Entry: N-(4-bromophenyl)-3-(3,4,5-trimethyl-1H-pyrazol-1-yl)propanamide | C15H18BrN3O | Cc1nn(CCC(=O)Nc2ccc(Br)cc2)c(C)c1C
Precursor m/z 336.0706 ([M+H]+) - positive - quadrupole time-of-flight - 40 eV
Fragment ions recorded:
# dominant [30-100%]
111.0921 [C6H11N2+]
# intermediate [5-30%]
93.0576 [C6H7N+], 123.0924 [C7H11N2+], 146.0608 [C9H8NO+], 147.0681 [C9H9NO+], 165.1032 [C9H13N2O+], 171.9761 [C6H7BrN+], 207.9762 [C9H7BrN+], 225.9872 [C9H9BrNO+]
# minor [0-5%]
119.0735 [C8H9N+], 183.9766 [C7H7BrN+]
Ion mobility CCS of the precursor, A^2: 176.3
